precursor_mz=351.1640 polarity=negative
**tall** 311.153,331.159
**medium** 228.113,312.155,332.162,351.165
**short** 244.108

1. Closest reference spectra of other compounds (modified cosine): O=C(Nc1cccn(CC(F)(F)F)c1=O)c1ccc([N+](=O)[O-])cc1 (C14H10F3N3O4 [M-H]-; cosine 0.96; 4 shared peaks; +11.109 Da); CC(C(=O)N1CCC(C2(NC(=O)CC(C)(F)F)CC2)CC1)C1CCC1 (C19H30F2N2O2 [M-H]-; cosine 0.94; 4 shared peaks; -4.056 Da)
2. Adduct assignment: [M-H]-
3. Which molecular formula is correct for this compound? C17H22F2N4O2
4. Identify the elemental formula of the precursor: C17H21F2N4O2-
5. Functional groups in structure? amide, lactam, imidazole
6. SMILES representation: Cn1ccnc1C1C(C(=O)NC2CC(F)(F)C2)CCC(=O)N1C1CC1
7. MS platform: Bruker timsTOF Pro 2
8. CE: 20 eV
9. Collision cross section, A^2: 181.6
